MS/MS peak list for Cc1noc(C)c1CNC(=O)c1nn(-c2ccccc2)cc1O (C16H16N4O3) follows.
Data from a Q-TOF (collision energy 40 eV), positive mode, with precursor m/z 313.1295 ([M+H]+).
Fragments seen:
68.0497 : 237 C4H6N+
77.0385 : 23 C6H5+
82.0654 : 47 C5H8N+
91.0546 : 174
98.0607 : 62 C5H8NO+
104.0497 : 82
110.0604 : 211 C6H8NO+
132.0451 : 25
186.0668 : 31 C10H8N3O+
187.0510 : 999 C10H7N2O2+
